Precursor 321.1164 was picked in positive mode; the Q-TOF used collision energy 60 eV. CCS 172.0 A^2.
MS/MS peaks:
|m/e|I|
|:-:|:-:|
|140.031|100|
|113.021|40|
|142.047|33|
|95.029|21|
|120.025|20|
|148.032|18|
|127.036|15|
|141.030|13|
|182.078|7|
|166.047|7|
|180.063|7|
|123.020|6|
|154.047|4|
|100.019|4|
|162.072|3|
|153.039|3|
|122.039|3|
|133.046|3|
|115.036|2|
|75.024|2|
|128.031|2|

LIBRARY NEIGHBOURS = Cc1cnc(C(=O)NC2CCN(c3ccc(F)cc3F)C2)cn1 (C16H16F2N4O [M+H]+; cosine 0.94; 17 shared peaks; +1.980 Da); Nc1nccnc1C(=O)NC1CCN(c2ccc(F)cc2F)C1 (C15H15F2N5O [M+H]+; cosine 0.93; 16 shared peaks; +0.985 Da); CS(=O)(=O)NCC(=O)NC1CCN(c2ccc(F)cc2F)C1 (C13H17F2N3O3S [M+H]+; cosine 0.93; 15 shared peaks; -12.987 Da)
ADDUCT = [M+H]+
FORMULA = C15H14F2N4O2
SMILES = O=C(NC1CCN(c2ccc(F)cc2F)C1)c1ccc(=O)[nH]n1
